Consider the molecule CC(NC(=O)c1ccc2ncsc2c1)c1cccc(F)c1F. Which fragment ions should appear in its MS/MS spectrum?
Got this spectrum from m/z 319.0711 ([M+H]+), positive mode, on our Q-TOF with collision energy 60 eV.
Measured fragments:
(75.0229 : 21) <C6H3+>
(77.0389 : 6) <C6H5+>
(90.0337 : 3)
(91.0542 : 14) <C7H7+>
(95.0292 : 8) <C6H4F+>
(101.0388 : 100) <C8H5+>
(109.0107 : 38)
(115.0356 : 18) <C6H5F2+>
(119.0297 : 5) <C8H4F+>
(121.0449 : 24) <C8H6F+>
(129.0452 : 6)
(134.0063 : 50) <C7H4NS+>
(135.0138 : 35) <C7H5NS+>
(136.0220 : 78) <C7H6NS+>
(138.0179 : 5)
(139.0358 : 8) <C8H5F2+>
(141.0515 : 27) <C8H7F2+>
(161.0172 : 7) <C8H5N2S+>
(162.0015 : 12) <C8H4NOS+>
(179.0279 : 13) <C8H7N2OS+>
